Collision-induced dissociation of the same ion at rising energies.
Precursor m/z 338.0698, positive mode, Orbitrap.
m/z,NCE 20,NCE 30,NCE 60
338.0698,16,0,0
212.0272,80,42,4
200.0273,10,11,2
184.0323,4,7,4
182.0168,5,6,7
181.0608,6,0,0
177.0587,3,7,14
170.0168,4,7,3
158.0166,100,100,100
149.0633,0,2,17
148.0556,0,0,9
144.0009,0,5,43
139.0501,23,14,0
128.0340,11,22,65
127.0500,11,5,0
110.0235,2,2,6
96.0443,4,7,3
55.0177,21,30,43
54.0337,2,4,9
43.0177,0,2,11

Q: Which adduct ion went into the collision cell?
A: [M+H]+
Q: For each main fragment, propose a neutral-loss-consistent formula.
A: 212.0272 C10H8ClFNO+, 200.0273 C9H8ClFNO+, 158.0166 C7H6ClFN+, 149.0633 C9H8FN+, 144.0009 C6H4ClFN+, 139.0501 C6H7N2O2+, 127.0500 C5H7N2O2+, 55.0177 C3H3O+
Q: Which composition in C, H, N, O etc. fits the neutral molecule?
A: C15H13ClFN3O3
Q: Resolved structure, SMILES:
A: c1(Cl)cc(NC(=O)C2CN(C(=O)c3cc(C)on3)C2)ccc1F
